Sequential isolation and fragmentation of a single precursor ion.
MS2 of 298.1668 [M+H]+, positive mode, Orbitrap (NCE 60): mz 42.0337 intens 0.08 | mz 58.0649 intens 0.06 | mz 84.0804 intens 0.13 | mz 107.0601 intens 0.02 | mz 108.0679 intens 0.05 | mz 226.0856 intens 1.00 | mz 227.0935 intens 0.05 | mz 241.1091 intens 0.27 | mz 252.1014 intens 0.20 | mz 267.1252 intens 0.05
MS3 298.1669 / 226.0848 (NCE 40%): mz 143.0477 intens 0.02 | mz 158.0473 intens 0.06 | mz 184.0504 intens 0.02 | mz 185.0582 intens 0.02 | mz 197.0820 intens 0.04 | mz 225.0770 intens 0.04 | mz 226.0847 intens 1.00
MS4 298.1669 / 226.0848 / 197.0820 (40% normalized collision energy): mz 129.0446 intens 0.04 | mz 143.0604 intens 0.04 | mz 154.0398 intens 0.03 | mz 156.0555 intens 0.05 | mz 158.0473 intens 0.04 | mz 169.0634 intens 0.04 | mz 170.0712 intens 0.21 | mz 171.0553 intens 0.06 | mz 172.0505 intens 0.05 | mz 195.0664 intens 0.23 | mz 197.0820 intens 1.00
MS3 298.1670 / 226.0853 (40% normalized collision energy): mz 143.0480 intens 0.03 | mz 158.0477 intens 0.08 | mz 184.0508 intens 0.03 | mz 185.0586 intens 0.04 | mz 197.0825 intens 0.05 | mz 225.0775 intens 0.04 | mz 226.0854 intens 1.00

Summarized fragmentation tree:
C16H20N5O+, minus C4H10N gives C12H10N4O+, minus CHO gives C11H9N4+
So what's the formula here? C16H19N5O. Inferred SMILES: CN1CCN(c2cc3c(nn2)Oc2ccccc2N3C)CC1. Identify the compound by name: Pipofezine.
